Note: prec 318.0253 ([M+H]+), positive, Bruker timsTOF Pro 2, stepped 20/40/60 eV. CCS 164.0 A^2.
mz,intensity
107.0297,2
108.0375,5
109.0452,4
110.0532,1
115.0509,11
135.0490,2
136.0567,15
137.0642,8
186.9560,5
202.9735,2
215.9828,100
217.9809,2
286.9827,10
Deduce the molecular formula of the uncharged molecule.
C11H13BrFN3O2
Which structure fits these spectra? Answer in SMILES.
CNC(=O)NC(=O)CNc1cc(Br)c(F)cc1C
